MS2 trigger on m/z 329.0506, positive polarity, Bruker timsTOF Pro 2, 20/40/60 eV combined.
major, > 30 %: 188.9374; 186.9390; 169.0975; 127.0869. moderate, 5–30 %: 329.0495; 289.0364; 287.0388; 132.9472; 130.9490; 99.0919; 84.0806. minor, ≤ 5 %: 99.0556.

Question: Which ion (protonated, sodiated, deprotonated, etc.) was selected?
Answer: [M+H]+
Question: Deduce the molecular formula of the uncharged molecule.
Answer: C13H17BrN2O3
Question: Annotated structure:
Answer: CC(=O)N1CCCN(C(=O)c2oc(Br)cc2C)CC1
